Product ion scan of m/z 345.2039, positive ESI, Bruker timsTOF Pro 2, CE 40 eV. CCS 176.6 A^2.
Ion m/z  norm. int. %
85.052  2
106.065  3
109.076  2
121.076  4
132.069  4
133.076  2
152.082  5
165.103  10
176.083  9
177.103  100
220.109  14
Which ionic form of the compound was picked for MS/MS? [M+H]+. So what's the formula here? C17H24N6O2. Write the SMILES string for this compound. Cn1cc(CCNC(=O)NCc2ccc(N3CCOCC3)nc2)cn1. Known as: 3-[2-(1-methyl-1H-pyrazol-4-yl)ethyl]-1-{[6-(morpholin-4-yl)pyridin-3-yl]methyl}urea.
